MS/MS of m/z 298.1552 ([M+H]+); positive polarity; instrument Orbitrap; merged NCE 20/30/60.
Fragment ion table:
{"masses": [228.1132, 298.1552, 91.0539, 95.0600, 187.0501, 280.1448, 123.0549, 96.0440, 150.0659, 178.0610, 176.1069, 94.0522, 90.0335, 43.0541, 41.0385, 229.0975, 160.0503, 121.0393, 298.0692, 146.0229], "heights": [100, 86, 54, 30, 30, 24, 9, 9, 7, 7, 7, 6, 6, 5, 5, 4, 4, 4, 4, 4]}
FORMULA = C17H19N3O2
SMILES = CC(C)C(=O)Nc1cc(C(=O)NCc2ccccc2)ccn1
